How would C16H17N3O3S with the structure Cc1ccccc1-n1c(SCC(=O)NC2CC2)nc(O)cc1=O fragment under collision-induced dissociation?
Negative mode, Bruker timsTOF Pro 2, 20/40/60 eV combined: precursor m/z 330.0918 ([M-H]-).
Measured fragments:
TALL [over 30%]: 130.033 [C5H8NOS-], 131.062
MEDIUM [5 to 30%]: 155.029, 201.067 [C11H9N2O2-], 247.054 [C12H11N2O2S-], 330.091 [C16H16N3O3S-]
SHORT [up to 5%]: 157.078 [C10H9N2-], 256.108, 286.101 [C15H16N3OS-]
CCS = 178.0
